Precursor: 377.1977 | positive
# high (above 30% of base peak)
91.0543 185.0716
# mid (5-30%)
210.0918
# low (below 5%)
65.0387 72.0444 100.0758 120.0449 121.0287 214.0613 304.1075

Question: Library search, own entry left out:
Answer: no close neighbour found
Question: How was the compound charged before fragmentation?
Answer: [M+H]+
Question: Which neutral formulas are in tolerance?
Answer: C22H24N4O2 (+1.3 ppm), C14H28N6O4S (+3.1 ppm), C21H28O6 (+4.9 ppm); 71 CHNOPSFCl formulas within 10 ppm
Question: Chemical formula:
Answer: C22H24N4O2
Question: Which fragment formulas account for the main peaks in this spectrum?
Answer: 185.0716 C11H9N2O+; 91.0543 C7H7+
Question: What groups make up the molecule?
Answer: amide; benzene ring; pyrazole
Question: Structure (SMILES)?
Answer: CCN(CC)C(=O)c1ccc(NC(=O)c2cnn(Cc3ccccc3)c2)cc1
Question: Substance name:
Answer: 1-benzyl-N-[4-(diethylcarbamoyl)phenyl]-1H-pyrazole-4-carboxamide
Question: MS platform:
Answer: Bruker timsTOF Pro 2
Question: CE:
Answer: 40 eV
Question: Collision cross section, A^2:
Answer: 208.3
